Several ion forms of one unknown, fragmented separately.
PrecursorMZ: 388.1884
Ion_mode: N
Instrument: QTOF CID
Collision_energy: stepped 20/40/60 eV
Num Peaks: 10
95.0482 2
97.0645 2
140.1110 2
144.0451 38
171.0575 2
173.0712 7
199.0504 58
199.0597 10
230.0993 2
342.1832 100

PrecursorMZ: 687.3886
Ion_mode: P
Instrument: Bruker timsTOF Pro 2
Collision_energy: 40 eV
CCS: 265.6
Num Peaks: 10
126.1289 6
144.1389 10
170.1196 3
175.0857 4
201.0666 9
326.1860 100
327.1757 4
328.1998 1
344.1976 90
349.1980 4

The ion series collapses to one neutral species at 343.1902 from 388.1884 as [M+HCOO]-; 343.1907 from 687.3886 as [2M+H]+.
{"formula": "C19H25N3O3", "fragments": "from the [M+HCOO]- precursor, 342.1832 C19H24N3O3-; 199.0504 C11H7N2O2-; 173.0712 C10H9N2O-; 144.0451 C9H6NO-", "smiles": "CN(CC1CCCCC1O)C(=O)NCc1cc(=O)[nH]c2ccccc12", "name": "3-[(2-hydroxycyclohexyl)methyl]-3-methyl-1-[(2-oxo-1,2-dihydroquinolin-4-yl)methyl]urea"}
